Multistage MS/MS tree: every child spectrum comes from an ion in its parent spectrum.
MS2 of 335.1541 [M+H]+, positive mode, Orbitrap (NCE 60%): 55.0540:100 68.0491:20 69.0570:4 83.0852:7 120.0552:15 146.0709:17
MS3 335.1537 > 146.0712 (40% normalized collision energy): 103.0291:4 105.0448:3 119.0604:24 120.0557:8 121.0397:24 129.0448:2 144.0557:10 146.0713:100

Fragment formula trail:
C16H23N4O2S+ -(C8H15NO2S)-> C8H8N3+
Question: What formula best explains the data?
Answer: C16H22N4O2S
Question: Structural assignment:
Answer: N#Cc1ccnc(N2CCN(S(=O)(=O)CC3CCCC3)CC2)c1
